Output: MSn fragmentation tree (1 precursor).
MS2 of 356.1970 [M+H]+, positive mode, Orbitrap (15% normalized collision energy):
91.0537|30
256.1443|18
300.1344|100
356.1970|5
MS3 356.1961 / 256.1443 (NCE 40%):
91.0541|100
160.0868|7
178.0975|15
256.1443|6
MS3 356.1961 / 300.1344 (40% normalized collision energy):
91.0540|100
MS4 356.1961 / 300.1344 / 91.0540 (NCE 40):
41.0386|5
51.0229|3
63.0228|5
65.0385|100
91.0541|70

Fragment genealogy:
C20H26N3O3+, minus C5H8O2 gives C15H18N3O+
C20H26N3O3+, minus C4H8 gives C16H18N3O3+, minus C9H11N3O3 gives C7H7+
Formula	C20H25N3O3
Smiles	CC(C)(C)n1nc(C2CCC(=O)C2)cc1NC(=O)OCc1ccccc1
